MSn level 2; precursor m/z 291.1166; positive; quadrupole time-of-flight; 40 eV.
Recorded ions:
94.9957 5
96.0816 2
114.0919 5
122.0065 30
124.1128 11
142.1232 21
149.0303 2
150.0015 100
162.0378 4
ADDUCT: [M+H]+
NEUTRAL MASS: 290.1089
FRAGMENTS: 150.0015 C7H4NOS+; 142.1232 C8H16NO+; 124.1128 C8H14N+; 122.0065 C6H4NS+; 114.0919 C6H12NO+
FORMULA: C15H18N2O2S
GROUPS: amide; morpholine; thiophene
SMILES: CC1CN(C(=O)c2cc3sccc3[nH]2)CC2(CCC2)O1
